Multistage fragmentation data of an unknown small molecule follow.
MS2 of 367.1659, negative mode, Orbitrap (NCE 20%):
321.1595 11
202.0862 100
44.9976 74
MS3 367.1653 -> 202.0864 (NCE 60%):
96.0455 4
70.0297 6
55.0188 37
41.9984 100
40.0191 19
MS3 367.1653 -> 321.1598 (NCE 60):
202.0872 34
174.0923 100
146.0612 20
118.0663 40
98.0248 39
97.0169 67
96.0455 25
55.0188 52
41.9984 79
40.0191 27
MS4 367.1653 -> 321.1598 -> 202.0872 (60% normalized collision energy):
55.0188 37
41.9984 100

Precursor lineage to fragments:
C21H23N2O4- -(C9H11NO2)-> C12H12NO2-
C21H23N2O4- -(CH2O2)-> C20H21N2O2- -(C8H9N)-> C12H12NO2-
What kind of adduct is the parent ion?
[M+HCOO]-
Neutral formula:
C20H22N2O2
Which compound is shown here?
1-(4-methylphenyl)-5-oxo-N-(1-phenylethyl)pyrrolidine-3-carboxamide
SMILES:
Cc1ccc(N2CC(C(=O)NC(C)c3ccccc3)CC2=O)cc1
